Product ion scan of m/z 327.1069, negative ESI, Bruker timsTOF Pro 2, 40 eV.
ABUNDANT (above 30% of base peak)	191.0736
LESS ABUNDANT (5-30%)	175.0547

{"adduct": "[M-H]-", "formula": "C17H14F2N4O", "groups": "amide, benzene ring, aryl fluoride", "smiles": "O=C(Cc1ccc(F)cc1)NCc1nc(-c2ccc(F)cc2)n[nH]1"}
